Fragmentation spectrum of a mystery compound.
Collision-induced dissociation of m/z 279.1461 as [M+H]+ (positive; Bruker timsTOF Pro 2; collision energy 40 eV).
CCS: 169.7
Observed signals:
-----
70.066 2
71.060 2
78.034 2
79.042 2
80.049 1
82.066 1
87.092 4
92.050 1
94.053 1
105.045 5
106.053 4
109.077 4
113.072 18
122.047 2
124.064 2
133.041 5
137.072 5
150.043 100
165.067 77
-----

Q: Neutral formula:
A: C13H18N4O3
Q: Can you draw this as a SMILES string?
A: COc1ncc(C)cc1NC(=O)N1CCNC(=O)C1C
